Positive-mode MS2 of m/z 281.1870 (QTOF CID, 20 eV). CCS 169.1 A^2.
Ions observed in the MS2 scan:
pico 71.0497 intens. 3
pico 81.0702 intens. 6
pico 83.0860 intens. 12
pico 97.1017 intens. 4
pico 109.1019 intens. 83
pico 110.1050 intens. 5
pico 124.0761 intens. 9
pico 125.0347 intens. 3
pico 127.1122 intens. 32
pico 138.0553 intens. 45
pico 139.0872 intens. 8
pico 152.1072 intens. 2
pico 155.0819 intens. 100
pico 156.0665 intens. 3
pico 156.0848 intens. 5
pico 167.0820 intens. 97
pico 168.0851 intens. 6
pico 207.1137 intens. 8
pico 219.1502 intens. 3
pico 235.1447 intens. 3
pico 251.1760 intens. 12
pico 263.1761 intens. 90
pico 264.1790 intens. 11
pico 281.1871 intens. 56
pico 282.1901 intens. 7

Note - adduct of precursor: [M+H]+. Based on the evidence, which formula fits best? C15H24N2O3. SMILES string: CC(C)c1cc(C(=O)NCC2CCOC2C(C)C)no1.
